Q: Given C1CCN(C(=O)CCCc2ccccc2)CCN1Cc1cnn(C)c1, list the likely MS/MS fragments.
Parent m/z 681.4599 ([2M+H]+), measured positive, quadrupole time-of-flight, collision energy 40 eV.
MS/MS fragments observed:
341.235;100.0%, 259.179;15.1%, 245.165;11.3%, 95.061;58.4%
Ion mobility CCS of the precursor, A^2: 258.0
